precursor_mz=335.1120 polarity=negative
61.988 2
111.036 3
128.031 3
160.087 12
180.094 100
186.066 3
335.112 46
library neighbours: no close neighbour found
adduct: [M-H]-
formula: C16H15F3N4O
smiles: O=C(Nc1cc(F)cc(F)c1)N1CCN(c2ncccc2F)CC1
instrument: Orbitrap ID-X
collision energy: NCE 20%
